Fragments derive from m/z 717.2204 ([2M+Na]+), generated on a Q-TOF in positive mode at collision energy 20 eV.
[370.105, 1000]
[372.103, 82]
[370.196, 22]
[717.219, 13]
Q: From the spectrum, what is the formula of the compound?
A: C16H18ClN5O2
